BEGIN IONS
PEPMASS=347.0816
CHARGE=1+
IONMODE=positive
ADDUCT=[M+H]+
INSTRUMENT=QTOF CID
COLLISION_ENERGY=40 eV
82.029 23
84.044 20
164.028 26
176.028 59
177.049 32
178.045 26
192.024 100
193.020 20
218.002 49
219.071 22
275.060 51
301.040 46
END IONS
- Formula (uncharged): C15H14N4O4S
- SMILES: CCOC(=O)Nc1nc2ccc(NC(=O)c3cc(C)no3)cc2s1
